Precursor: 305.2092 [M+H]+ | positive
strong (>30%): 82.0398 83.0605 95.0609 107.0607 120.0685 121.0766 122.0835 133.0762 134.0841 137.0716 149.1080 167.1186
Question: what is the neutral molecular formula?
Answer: C15H24N6O
Question: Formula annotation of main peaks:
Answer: 167.1186 C9H15N2O+; 149.1080 C9H13N2+; 133.0762 C8H9N2+; 122.0835 C7H10N2+; 121.0766 C7H9N2+; 107.0607 C6H7N2+; 95.0609 C5H7N2+; 83.0605 C4H7N2+
Question: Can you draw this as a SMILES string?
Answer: O1CCCC(CNCc2cnnn2CC)C1c1nccn1C
Question: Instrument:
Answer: Bruker timsTOF Pro 2
Question: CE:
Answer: 60 eV
Question: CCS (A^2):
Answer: 170.0
